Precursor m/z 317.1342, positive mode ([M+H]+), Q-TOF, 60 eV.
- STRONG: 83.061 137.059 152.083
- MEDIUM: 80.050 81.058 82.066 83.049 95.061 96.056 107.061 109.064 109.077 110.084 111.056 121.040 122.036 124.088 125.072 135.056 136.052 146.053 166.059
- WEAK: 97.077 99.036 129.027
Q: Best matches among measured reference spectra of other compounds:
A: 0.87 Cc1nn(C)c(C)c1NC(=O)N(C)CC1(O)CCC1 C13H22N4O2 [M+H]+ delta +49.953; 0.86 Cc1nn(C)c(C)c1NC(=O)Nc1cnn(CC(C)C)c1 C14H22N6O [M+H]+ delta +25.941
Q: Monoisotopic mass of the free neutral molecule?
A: 316.1259
Q: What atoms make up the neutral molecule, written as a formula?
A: C12H15F3N6O
Q: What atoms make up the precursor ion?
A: C12H16F3N6O+
Q: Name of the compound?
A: 1-[1-(2,2,2-trifluoroethyl)-1H-pyrazol-3-yl]-3-(1,3,5-trimethyl-1H-pyrazol-4-yl)urea
Q: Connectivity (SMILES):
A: Cc1nn(C)c(C)c1NC(=O)Nc1ccn(CC(F)(F)F)n1
